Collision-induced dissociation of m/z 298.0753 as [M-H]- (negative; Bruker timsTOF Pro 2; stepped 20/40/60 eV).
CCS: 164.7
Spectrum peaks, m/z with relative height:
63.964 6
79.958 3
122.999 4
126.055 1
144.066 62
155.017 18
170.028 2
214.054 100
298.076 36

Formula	C13H17NO5S
Smiles	O=C(O)CC1CN(S(=O)(=O)Cc2ccccc2)CCO1
